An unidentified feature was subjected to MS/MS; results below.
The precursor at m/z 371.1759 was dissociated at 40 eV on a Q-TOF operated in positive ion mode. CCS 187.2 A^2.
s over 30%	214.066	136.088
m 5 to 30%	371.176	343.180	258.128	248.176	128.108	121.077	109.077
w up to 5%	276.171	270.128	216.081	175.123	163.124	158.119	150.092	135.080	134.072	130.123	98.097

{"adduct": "[M+H]+", "neutral_mass": "370.1675", "precursor_ion": "C16H27N4O4S+", "fragments": "343.180 C15H27N4O3S+; 248.176 C14H22N3O+; 163.124 C10H15N2+; 158.119 C8H16NO2+; 136.088 C7H10N3+; 128.108 C7H14NO+; 121.077 C7H9N2+; 109.077 C6H9N2+", "neutral_losses": "CO (carbon monoxide) to 343.180", "formula": "C16H26N4O4S", "rdbe": "6", "groups": "amide; sulfonamide; pyrazole", "smiles": "Cn1ncc2c1CCN(S(C)(=O)=O)C2C(=O)N1CCCOC(C)(C)C1"}
